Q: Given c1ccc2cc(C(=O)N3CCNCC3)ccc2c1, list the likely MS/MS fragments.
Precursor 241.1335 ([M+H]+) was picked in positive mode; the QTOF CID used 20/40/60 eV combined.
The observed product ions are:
mz = { 77.039, 101.039, 126.047, 127.055, 145.065, 155.050, 241.134 };
intensity = { 7, 3, 5, 100, 2, 100, 3 };
ann = ["C6H5+", "", "C10H6+", "C10H7+", "", "C11H7O+", "C15H17N2O+"]
